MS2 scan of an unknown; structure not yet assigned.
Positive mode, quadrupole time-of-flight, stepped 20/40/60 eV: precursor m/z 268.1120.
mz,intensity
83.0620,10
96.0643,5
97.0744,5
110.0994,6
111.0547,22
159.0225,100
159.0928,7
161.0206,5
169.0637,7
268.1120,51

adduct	[M+H-NH3]+
neutral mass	284.1307
precursor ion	C12H18N3O2S+
fragments	159.0225 C5H7N2O2S+; 97.0744 C5H9N2+; 83.0620 C4H7N2+
formula	C12H20N4O2S
rdbe	5
groups	primary amine; sulfonamide; pyrrolidine; pyrazole
smiles	Cc1cnn(C)c1S(=O)(=O)N1CC(N)C2(CCC2)C1
